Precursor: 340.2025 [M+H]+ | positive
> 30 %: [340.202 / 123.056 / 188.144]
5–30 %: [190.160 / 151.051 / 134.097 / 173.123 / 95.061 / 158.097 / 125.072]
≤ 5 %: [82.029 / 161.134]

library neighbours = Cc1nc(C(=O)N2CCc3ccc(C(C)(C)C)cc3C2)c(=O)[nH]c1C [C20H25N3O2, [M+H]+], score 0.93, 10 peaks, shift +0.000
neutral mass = 339.1947
candidate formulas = C20H25N3O2 (+1.6 ppm), C13H22FN9O (+6.2 ppm), C15H31FNO4P (-6.6 ppm), C15H23F2N7 (-9.1 ppm); 29 CHNOPSFCl formulas within 10 ppm
formula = C20H25N3O2
fragments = 190.160 C13H20N+, 188.144 C13H18N+, 123.056 C6H7N2O+
smiles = Cc1nc(C(=O)N2CCc3cc(C(C)(C)C)ccc3C2)c(=O)[nH]c1C
name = 3-(6-tert-butyl-1,2,3,4-tetrahydroisoquinoline-2-carbonyl)-5,6-dimethyl-1,2-dihydropyrazin-2-one
instrument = Bruker timsTOF Pro 2
collision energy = stepped 20/40/60 eV
ccs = 191.7
